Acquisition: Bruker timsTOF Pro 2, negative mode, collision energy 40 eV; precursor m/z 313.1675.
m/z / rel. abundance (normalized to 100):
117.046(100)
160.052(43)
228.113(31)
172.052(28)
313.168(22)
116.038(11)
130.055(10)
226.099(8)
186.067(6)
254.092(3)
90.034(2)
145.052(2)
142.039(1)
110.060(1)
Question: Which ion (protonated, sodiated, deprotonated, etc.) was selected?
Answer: [M-H]-
Question: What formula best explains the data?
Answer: C17H22N4O2
Question: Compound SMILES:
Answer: CCCNC(=O)C1CCN(C(=O)c2cccc3[nH]ncc23)CC1
Question: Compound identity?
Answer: 1-(1H-indazole-4-carbonyl)-N-propylpiperidine-4-carboxamide
